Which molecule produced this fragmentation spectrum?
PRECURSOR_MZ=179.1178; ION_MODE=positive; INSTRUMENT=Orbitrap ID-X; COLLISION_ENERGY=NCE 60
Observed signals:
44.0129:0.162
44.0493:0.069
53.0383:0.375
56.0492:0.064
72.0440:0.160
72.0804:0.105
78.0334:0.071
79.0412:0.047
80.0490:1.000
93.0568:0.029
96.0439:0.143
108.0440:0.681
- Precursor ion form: [M+H]+
- Formula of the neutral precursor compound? C10H14N2O
- Identify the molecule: Nikethamide
- Inferred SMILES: CCN(CC)C(=O)c1cccnc1
